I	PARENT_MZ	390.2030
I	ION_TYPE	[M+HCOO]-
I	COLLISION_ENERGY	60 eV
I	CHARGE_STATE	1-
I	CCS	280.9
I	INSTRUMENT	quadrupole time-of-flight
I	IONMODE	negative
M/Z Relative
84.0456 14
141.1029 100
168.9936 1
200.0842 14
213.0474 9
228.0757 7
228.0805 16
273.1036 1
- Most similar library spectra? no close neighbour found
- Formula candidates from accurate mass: C9H25F2N9O3 (-0.1 ppm), C19H27N3O3 (-1.3 ppm), C14H30F3N3OS (-4.0 ppm), C16H28FN3O4 (-4.6 ppm), C19H27F4N (-9.2 ppm); 26 CHNOPSFCl formulas within 10 ppm
- What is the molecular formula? C19H27N3O3
- Which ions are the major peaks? 141.1029 C7H13N2O-, 84.0456 C4H6NO-
- Which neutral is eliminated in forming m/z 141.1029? C13H15NO4
- Calculate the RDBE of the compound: 8
- Assigned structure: COc1cccc(C2CC(NC(=O)N3CCC(NC(C)=O)CC3)C2)c1
- Name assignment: 4-acetamido-N-[(1r,3r)-3-(3-methoxyphenyl)cyclobutyl]piperidine-1-carboxamide
